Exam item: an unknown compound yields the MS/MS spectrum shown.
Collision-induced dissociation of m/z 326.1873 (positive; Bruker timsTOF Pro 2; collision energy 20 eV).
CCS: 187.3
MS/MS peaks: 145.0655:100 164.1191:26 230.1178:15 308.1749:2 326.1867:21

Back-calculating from [M+H]+, 326.1873 - 1.0073 yields a neutral mass of 325.1800 Da.
Taking C19H23N3O2 from the 27 candidates at 10 ppm (+3.1 ppm error, RDBE 10).
Major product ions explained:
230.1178 C14H16NO2+, loss of C5H8N2
164.1191 C9H14N3+, loss of C10H10O2
145.0655 C10H9O+, loss of C9H15N3O
Parts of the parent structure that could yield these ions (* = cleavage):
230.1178 *C1OCCC1NC(=O)c1cccc2c1CCC2
145.0655 *C(=O)c1cccc2c1CCC2
Correct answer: c1ccc2c(c1C(=O)NC1CCOC1c1cnn(CC)c1)CCC2 with formula C19H23N3O2
